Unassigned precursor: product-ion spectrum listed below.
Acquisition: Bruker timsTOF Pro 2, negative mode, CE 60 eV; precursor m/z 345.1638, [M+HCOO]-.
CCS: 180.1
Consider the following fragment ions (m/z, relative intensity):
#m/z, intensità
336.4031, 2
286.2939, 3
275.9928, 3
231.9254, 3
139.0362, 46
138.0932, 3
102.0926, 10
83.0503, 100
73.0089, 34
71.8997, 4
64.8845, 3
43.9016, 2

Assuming [M+HCOO]-, what neutral mass results? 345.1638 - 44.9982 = 300.1656 Da.
23 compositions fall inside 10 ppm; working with C15H22F2N2O2 (+2.2 ppm; RDBE 5).
Can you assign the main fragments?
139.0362 C8H5F2-, loss of C8H18N2O4
102.0926 C5H12NO-, loss of C11H11F2NO3
83.0503 C5H7O-, loss of C11H16F2N2O3
73.0089 C6H-, loss of C10H22F2N2O4
Fragment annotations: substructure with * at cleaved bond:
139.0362 *C(C)c1ccc(F)c(F)c1
102.0926 *NC(C)C(C)CO
Final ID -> CC(CNC(=O)NC(C)C(C)CO)c1ccc(F)c(F)c1 | C15H22F2N2O2
